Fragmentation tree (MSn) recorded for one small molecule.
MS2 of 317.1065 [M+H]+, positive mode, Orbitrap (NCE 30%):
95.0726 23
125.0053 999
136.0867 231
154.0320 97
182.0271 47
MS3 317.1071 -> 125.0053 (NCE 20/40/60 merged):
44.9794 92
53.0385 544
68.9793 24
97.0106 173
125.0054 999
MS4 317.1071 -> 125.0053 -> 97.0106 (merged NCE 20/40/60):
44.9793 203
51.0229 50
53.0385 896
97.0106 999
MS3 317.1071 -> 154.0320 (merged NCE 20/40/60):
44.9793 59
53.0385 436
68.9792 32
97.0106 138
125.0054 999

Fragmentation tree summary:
C15H17N4O2S+ -(C9H12N4O)-> C6H5OS+ -(CO)-> C5H5S+
C15H17N4O2S+ -(C8H9N3O)-> C7H8NOS+
From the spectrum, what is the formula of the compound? C15H16N4O2S. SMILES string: C(NC(=O)c1sccc1C)c1nc(-c2cccn2CC)no1.
